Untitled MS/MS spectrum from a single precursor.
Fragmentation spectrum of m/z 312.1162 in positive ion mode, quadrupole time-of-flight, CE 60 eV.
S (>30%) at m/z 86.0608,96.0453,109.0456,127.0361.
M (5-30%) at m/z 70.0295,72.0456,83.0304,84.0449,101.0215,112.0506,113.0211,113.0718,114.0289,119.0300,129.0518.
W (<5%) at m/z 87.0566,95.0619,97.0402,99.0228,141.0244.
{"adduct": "[M+H]+", "precursor_ion": "C14H16F2N3O3+", "formula": "C14H15F2N3O3", "rdbe": "8", "groups": "urea; benzene ring; aryl fluoride", "smiles": "Cc1noc(C)c1NC(=O)NCCOc1ccc(F)c(F)c1"}
